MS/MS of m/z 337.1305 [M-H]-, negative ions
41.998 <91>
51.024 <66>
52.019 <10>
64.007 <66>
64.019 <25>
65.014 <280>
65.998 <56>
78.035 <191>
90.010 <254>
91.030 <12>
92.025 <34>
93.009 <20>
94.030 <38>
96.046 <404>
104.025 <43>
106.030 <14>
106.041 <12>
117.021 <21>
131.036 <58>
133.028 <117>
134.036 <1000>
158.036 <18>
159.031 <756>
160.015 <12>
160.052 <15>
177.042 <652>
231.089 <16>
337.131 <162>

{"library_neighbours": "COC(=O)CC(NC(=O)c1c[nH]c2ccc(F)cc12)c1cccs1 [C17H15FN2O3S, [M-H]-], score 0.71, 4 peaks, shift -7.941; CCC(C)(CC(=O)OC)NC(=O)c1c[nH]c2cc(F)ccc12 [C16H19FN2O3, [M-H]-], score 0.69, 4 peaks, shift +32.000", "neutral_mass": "338.1379", "candidate_formulas": "C18H18N4O3 (-0.3 ppm), C12H23ClF4N2O2 (-1.9 ppm), C13H21F3N4OS (-3.1 ppm), C12H24Cl2N6O (-3.2 ppm), C17H22O7 (+3.6 ppm); 27 CHNOPSFCl formulas within 5 ppm", "formula": "C18H18N4O3", "fragments": "177.042 C7H5N4O2-; 159.031 C7H3N4O-; 134.036 C6H4N3O-", "smiles": "O=C(NCC1(C(O)c2ccccc2)CC1)c1c[nH]n2c(=O)ccnc12", "instrument": "Orbitrap ID-X, MSn scans merged into one pseudo-MS2", "collision_energy": "stepped or merged NCE 20/40/45/60"}
